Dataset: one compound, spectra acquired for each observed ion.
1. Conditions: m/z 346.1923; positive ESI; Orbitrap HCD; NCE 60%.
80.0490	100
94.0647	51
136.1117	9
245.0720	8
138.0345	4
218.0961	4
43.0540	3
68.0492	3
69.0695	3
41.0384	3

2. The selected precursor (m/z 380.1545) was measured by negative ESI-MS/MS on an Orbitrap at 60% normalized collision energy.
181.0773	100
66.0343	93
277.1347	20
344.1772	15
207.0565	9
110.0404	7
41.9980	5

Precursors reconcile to 345.1850 from 346.1923 as [M+H]+; 345.1851 from 380.1545 as [M+Cl]-.
formula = C19H24FN3O2
fragments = from the [M+Cl]- precursor, 344.1772 C19H23FN3O2-, 207.0565 C13H7N2O-, 66.0343 C4H4N-, 41.9980 CNO-
smiles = CC(C)CC(C(=O)Nc1ccc(F)c(C(=O)N(C)C)c1)n1cccc1
